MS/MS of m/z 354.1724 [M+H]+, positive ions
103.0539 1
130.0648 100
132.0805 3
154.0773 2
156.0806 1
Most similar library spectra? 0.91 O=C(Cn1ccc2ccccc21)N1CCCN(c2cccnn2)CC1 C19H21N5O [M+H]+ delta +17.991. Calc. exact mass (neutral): 353.1652. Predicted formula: C19H20FN5O. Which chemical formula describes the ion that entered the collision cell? C19H21FN5O+. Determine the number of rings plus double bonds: 12. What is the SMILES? Cc1ncnc(N2CCN(C(=O)Cn3ccc4ccccc43)CC2)c1F. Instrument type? Orbitrap ID-X. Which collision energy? NCE 60%.
